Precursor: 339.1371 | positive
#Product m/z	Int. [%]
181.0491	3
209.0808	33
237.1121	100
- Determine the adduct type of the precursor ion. [M+H]+
- Monoisotopic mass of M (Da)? 338.1300
- Which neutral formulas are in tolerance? C11H20ClF5N4 (+0.5 ppm), C16H22N2O4S (-0.6 ppm), C17H15FN6O (+2.0 ppm), C13H23FN2O5S (-4.0 ppm), C17H18N6S (-4.6 ppm); 34 CHNOPSFCl formulas within 5 ppm
- Suggest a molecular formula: C16H22N2O4S
- What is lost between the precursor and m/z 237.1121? C3H6N2S
- Give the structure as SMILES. c1c(C(=O)NC2=NCCS2)cc(OCC)c(OCC)c1OCC
- Instrument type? Orbitrap ID-X
- CE: NCE 30
